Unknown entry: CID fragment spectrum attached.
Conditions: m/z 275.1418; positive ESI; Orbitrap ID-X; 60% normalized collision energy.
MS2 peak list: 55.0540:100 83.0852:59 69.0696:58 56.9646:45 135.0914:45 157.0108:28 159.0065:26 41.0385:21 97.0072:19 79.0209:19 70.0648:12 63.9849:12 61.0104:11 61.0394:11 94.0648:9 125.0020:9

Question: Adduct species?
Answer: [M+H]+
Question: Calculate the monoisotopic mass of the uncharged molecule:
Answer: 274.1351
Question: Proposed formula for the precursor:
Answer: C12H23N2O3S+
Question: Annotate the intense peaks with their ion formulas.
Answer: 83.0852 C6H11+; 79.0209 C2H7OS+; 70.0648 C4H8N+; 69.0696 C5H9+; 63.9849 H2NOS+; 61.0104 C2H5S+; 55.0540 C4H7+; 41.0385 C3H5+
Question: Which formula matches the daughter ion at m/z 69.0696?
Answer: C5H9+
Question: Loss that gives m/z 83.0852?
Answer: C6H12N2O3S
Question: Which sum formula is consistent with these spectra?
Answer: C12H22N2O3S
Question: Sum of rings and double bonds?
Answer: 3
Question: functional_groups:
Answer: sulfonamide; urea
Question: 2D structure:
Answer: O=C(NCC1CCCC1)NS(=O)(=O)C1CCCC1
